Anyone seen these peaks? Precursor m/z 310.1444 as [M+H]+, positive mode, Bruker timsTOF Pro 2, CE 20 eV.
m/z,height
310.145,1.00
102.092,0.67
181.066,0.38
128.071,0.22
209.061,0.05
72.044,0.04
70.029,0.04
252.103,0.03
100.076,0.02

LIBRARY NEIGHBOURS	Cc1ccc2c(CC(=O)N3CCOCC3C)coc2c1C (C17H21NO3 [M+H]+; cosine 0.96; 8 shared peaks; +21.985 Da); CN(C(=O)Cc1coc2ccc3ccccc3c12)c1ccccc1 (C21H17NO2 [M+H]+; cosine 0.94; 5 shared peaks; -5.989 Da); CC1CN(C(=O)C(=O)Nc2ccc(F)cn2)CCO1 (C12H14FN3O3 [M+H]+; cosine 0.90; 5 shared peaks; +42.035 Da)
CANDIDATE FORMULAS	C14H22F3NOS (-1.0 ppm), C19H19NO3 (+2.0 ppm), C14H20ClN5O (+4.8 ppm), C9H17F6N5 (-5.5 ppm), C17H16FN5 (-6.0 ppm); 32 CHNOPSFCl formulas within 10 ppm
FORMULA	C19H19NO3
SMILES	CC1COCCN1C(=O)Cc1coc2ccc3ccccc3c12
